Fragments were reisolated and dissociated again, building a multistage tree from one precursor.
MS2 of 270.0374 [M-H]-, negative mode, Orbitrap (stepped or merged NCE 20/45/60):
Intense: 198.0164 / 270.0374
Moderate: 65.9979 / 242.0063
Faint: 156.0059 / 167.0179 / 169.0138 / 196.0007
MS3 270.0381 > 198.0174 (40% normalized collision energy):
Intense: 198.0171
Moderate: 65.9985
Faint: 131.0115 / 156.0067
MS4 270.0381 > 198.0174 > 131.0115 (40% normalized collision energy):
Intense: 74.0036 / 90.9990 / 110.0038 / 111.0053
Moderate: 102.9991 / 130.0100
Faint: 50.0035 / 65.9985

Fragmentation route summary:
C12H7F3NO3- -(C3H4O2)-> C9H3F3NO-
- Candidate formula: C12H8F3NO3
- Write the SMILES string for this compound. CCOC(=O)c1c[nH]c2c(F)c(F)c(F)cc2c1=O
